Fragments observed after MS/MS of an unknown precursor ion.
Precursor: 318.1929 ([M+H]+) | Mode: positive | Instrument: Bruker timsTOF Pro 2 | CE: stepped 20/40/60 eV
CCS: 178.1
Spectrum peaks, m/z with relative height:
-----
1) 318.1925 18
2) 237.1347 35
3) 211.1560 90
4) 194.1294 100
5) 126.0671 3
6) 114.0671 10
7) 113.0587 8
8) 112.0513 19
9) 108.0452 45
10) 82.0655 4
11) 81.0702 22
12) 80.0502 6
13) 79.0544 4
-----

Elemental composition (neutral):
C16H23N5O2
Annotated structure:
Cc1cc[nH]c1C(=O)NC1CCCCC1Cc1n[nH]c(=O)n1C
